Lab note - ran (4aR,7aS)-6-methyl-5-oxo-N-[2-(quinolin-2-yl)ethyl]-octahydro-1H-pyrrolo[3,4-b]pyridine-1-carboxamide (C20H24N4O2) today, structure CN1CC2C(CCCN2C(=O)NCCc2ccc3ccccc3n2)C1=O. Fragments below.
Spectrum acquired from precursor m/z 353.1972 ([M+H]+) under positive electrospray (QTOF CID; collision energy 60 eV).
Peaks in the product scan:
96.0815, 0.02
101.0394, 0.02
128.0502, 0.40
143.0736, 0.16
156.0814, 1.00
199.0874, 0.04
